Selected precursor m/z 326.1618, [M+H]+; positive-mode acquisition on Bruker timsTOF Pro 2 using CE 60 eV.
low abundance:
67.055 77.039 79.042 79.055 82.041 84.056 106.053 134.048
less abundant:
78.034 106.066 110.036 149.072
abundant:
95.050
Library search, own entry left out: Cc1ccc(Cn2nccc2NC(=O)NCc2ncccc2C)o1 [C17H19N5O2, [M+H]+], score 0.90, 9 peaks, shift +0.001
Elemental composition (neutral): C17H19N5O2
Determine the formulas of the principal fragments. 149.072 C8H9N2O+, 110.036 C4H4N3O+, 106.066 C7H8N+, 106.053 C6H6N2+, 95.050 C6H7O+, 79.042 C5H5N+, 78.034 C5H4N+, 77.039 C6H5+
How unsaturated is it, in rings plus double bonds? 11
Can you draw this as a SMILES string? Cc1ccc(Cn2nccc2NC(=O)NC(C)c2cccnc2)o1
Proper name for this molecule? 3-{1-[(5-methylfuran-2-yl)methyl]-1H-pyrazol-5-yl}-1-[1-(pyridin-3-yl)ethyl]urea
